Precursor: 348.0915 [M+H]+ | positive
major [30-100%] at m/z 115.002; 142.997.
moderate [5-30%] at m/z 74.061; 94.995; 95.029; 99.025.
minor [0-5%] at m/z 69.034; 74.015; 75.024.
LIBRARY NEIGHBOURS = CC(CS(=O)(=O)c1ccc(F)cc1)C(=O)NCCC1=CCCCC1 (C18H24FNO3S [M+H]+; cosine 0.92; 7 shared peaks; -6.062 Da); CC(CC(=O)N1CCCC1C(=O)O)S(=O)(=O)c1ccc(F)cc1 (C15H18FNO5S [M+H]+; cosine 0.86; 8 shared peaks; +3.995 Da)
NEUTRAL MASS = 347.0839
CANDIDATE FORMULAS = C14H18FNO6S (+1.0 ppm), C13H16F2N3O4P (-1.2 ppm), C16H18N3O2PS (-4.4 ppm), C12H18ClN5O3S (+6.7 ppm); 82 CHNOPSFCl formulas within 10 ppm
FORMULA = C14H18FNO6S
FRAGMENTS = 115.002 C5H4FS+; 95.029 C6H4F+; 94.995 C5H3S+; 74.061 C3H8NO+
NAME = 3-[3-(4-fluorobenzenesulfonyl)butanamido]-2-hydroxy-2-methylpropanoic acid
SMILES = CC(CC(=O)NCC(C)(O)C(=O)O)S(=O)(=O)c1ccc(F)cc1
INSTRUMENT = Bruker timsTOF Pro 2
COLLISION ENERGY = 60 eV
CCS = 175.1
